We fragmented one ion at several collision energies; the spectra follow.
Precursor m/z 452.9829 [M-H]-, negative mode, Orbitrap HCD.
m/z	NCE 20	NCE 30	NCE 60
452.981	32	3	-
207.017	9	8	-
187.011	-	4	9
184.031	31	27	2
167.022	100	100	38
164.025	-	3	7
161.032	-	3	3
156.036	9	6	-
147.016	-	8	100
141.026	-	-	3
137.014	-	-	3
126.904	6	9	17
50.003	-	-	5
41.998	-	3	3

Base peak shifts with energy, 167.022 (C5H3F4N2-) first, then 147.016 (C5H2F3N2-) at the top of the ramp.
FRAGMENTS	167.022 C5H3F4N2-; 147.016 C5H2F3N2-; 126.904 I-
FORMULA	C14H11F4IN4O
SMILES	O=C(Cn1nc(C(F)F)cc1C(F)F)NN=Cc1cccc(I)c1
